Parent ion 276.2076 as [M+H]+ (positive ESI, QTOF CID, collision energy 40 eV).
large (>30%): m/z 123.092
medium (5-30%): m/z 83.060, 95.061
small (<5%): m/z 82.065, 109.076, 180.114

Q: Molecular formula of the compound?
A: C16H25N3O
Q: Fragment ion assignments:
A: 123.092 C7H11N2+, 83.060 C4H7N2+
Q: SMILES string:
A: Cn1cc(C(C)(C)C(=O)N2CC(C)(C)C2C2CC2)cn1
Q: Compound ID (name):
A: 1-(2-cyclopropyl-3,3-dimethylazetidin-1-yl)-2-methyl-2-(1-methyl-1H-pyrazol-4-yl)propan-1-one
